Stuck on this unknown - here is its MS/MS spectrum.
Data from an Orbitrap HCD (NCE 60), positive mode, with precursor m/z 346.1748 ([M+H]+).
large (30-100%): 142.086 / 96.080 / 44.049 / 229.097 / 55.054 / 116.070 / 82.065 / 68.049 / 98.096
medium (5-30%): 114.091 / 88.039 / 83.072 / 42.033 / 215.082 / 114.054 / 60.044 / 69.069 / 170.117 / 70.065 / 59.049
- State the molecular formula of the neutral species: C18H23N3O4
- Report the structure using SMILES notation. CCOC(=O)CN1CCC(N2CC(=O)N(c3ccccc3)C2=O)CC1
